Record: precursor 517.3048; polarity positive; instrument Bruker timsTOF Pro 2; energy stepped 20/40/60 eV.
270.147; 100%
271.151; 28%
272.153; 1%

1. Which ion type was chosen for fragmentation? [2M+Na]+
2. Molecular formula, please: C15H21NO2
